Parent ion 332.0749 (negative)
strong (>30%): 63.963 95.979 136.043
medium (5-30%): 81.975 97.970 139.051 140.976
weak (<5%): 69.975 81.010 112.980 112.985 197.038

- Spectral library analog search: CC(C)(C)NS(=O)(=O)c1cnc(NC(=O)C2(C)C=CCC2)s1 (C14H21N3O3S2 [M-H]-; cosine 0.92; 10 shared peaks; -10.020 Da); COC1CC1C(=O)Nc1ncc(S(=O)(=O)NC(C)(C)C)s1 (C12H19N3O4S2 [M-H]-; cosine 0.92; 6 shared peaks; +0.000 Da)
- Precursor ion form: [M-H]-
- What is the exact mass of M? 333.0817
- Formulas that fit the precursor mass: C10H13F2N7O2S (+0.7 ppm), C12H19N3O4S2 (+1.4 ppm), C10H21FNO6PS (+3.2 ppm), C11H22Cl2FN3OS (-6.9 ppm); 76 CHNOPSFCl formulas within 10 ppm
- Determine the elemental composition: C12H19N3O4S2
- Any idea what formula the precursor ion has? C12H18N3O4S2-
- Resolved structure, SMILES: C1CCC(C(=O)Nc2ncc(S(=O)(=O)NC(C)(C)C)s2)O1
- Instrument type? Bruker timsTOF Pro 2
- Energy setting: 60 eV
- Collision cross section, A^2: 178.4
